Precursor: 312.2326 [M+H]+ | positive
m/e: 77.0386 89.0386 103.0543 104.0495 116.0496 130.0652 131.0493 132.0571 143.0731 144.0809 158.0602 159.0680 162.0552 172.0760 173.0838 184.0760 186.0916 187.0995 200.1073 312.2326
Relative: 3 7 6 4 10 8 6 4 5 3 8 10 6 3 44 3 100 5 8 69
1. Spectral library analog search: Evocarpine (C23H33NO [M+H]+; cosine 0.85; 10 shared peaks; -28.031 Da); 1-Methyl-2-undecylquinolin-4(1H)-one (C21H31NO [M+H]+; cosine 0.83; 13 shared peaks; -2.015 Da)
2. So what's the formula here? C21H29NO
3. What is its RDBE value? 8
4. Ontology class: Organoheterocyclic compounds > Quinolines and derivatives > Quinolones and derivatives
5. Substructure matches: benzene ring, pyridine
6. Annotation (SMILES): CCCCC=CCCCCCc1cc(=O)c2ccccc2n1C
7. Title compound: (Z)-1-Methyl-2-(undec-6-enyl)quinolin-4(1H)-one
8. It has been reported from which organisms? Tetradium ruticarpum
9. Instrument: Orbitrap ID-X, MSn scans merged into one pseudo-MS2
10. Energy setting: NCE 20/40/60 merged
